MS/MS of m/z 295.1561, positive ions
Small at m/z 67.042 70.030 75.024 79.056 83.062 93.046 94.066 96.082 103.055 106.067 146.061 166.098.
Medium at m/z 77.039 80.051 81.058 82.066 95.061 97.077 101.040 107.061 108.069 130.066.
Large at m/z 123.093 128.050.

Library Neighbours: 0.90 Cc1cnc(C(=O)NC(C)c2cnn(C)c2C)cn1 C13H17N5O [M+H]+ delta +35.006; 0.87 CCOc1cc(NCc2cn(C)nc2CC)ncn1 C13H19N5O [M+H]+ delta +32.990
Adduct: [M+H]+
Formula: C17H18N4O
Smiles: Cc1c(C(C)NC(=O)c2ccc3ccccc3n2)cnn1C
Instrument: Bruker timsTOF Pro 2
Collision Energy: 60 eV
Ccs: 178.3
